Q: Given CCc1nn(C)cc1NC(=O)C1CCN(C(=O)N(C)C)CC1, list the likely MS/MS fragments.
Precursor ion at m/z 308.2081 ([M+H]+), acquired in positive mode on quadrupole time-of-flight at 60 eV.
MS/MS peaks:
72.0447 (999, C3H6NO+), 83.0610 (203, C4H7N2+), 84.0809 (620, C5H10N+), 94.0656 (262, C6H8N+), 95.0616 (134, C5H7N2+), 112.0767 (233, C6H10NO+), 124.0876 (427, C6H10N3+), 152.0812 (243)
Ion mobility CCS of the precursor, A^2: 178.2
